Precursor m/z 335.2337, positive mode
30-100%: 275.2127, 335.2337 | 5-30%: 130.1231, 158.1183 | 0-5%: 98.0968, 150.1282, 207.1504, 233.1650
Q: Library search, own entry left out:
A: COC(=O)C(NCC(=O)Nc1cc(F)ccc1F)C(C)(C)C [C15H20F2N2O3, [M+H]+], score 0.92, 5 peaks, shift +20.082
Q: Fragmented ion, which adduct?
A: [M+H]+
Q: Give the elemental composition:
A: C19H30N2O3
Q: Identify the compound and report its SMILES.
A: COC(=O)C(NCC(=O)Nc1c(C)cccc1C(C)C)C(C)(C)C
Q: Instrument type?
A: Bruker timsTOF Pro 2
Q: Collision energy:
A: 20 eV
Q: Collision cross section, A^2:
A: 184.6
